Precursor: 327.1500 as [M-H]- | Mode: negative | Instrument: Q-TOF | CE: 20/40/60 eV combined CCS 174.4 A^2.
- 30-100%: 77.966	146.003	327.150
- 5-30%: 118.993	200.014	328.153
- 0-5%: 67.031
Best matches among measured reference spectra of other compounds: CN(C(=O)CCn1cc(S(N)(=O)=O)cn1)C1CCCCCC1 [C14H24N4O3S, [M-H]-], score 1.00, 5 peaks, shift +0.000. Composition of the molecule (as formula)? C14H24N4O3S. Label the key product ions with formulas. 146.003 C3H4N3O2S-; 77.966 NO2S-; 67.031 C3H3N2-. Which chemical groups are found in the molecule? amide, sulfonamide, pyrazole. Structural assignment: C(CC(C)C)N(C(=O)CCn1cc(S(N)(=O)=O)cn1)C1CC1.
